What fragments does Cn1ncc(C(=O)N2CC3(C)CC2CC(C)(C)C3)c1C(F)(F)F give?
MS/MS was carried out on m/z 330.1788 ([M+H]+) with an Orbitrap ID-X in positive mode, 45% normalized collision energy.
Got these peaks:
330.1787,7 "C16H23F3N3O+"
310.1727,15 "C16H22F2N3O+"
194.0537,3 "C6H7F3N3O+"
186.0474,3 "C7H6F2N3O+"
177.0271,100 "C6H4F3N2O+"
174.0474,27 "C6H6F2N3O+"
154.0410,2 "C6H5FN3O+"
137.1325,21 "C10H17+"
134.0349,7 "C6H4N3O+"
109.1011,4 "C8H13+"
95.0855,52 "C7H11+"
81.0698,47 "C6H9+"
79.0542,2 "C6H7+"
69.0699,4 "C5H9+"
67.0542,5 "C5H7+"
57.0699,5 "C4H9+"
